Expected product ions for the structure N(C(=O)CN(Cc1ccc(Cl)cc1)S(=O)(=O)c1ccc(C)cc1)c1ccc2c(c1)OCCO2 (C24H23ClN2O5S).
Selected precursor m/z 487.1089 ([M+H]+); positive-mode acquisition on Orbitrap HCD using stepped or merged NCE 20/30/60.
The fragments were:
strong (>30%): 125.015 [C7H6Cl+] 286.063 [C16H13ClNO2+] 276.079
medium (5-30%): 164.071 [C9H10NO2+] 155.016 [C7H7O2S+] 184.043 [C8H10NO2S+] 315.090 [C17H16ClN2O2+] 119.060
